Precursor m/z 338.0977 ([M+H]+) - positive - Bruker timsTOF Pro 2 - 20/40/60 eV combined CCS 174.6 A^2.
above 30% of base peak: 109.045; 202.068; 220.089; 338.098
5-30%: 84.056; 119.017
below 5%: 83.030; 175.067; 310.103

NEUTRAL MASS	337.0896
CANDIDATE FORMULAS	C15H16FN3O3S (+2.3 ppm), C13H18F3N3S2 (+3.0 ppm), C15H19N3O2S2 (-4.3 ppm), C13H13F2N7S (-5.0 ppm), C13H16ClN7S (+8.3 ppm); 85 CHNOPSFCl formulas within 10 ppm
FORMULA	C15H16FN3O3S
SMILES	O=C(Cc1cccc(F)c1)Nc1ccnn1C1CCS(=O)(=O)C1
NAME	N-[1-(1,1-dioxo-1lambda6-thiolan-3-yl)-1H-pyrazol-5-yl]-2-(3-fluorophenyl)acetamide
